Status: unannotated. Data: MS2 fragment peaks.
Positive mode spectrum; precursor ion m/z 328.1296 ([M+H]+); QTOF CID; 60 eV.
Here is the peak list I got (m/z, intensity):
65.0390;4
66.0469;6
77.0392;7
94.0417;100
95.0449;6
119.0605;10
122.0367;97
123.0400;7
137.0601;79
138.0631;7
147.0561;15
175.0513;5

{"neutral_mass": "327.1219", "precursor_ion": "C17H18N3O4+", "fragments": "175.0513 C9H7N2O2+, 147.0561 C8H7N2O+, 137.0601 C8H9O2+, 119.0605 C7H7N2+, 77.0392 C6H5+, 66.0469 C5H6+, 65.0390 C5H5+", "formula": "C17H17N3O4", "smiles": "c12cc(C(=O)NCc3ccc(OC)c(O)c3)ccc1n(C)c(=O)[nH]2"}
